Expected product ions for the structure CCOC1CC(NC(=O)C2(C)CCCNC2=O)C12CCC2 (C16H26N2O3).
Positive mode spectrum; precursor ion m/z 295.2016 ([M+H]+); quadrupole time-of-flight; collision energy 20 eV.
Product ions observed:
m=84.081 i=10 = C5H10N+, m=91.055 i=2 = C7H7+, m=93.070 i=11 = C7H9+, m=110.097 i=43 = C7H12N+, m=111.081 i=3 = C7H11O+, m=112.076 i=24 = C6H10NO+, m=136.076 i=7 = C8H10NO+, m=139.087 i=5 = C7H11N2O+, m=139.112 i=11 = C9H15O+, m=140.071 i=11 = C7H10NO2+
m=157.098 i=13 = C7H13N2O2+, m=169.098 i=4 = C8H13N2O2+, m=203.156 i=3 = C13H19N2+, m=231.150 i=23 = C14H19N2O+, m=232.134 i=5 = C14H18NO2+, m=249.161 i=27 = C14H21N2O2+, m=295.202 i=100 = C16H27N2O3+
